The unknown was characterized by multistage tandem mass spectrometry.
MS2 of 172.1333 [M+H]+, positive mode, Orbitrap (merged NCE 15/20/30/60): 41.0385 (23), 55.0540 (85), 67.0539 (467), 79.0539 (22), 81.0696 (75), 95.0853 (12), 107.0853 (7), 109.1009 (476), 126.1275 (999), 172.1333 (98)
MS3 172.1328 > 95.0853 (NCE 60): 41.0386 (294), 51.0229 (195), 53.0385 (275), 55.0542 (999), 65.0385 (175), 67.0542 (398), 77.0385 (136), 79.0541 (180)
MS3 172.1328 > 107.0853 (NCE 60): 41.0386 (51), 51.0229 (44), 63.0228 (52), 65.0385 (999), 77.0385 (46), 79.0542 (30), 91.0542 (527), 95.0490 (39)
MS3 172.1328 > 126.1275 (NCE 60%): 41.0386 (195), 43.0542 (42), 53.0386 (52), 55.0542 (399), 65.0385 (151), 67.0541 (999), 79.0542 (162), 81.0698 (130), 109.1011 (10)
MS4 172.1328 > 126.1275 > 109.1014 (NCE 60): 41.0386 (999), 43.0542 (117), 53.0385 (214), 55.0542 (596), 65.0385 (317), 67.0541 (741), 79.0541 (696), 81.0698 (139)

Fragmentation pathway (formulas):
C9H18NO2+ -(C2H7NO2)-> C7H11+
C9H18NO2+ -(CH7NO2)-> C8H11+
C9H18NO2+ -(CH2O2)-> C8H16N+ -(H3N)-> C8H13+
1. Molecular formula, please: C9H17NO2
2. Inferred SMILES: CC1CCCC(C(N)C(=O)O)C1
